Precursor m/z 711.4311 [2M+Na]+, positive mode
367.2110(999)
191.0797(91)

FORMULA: C19H28N4O2
RDBE: 8
SMILES: CC1CN(C)c2ccccc2CN1C(=O)NCC1CCN(C)C(=O)C1
INSTRUMENT: Bruker timsTOF Pro 2
COLLISION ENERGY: 20/40/60 eV combined
CCS: 260.2
